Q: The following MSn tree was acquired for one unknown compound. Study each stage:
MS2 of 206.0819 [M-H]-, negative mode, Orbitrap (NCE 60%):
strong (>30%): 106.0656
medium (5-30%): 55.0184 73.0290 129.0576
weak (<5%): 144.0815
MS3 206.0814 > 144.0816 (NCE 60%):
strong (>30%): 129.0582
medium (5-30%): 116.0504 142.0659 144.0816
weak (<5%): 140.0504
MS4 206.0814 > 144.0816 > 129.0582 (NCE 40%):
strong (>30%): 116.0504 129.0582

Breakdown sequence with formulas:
C11H12NO3- -(CH2O3)-> C10H10N- -(CH3)-> C9H7N-
- Molecular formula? C11H13NO3
- Please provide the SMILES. CCC(=O)Nc1c(C)cccc1C(=O)O
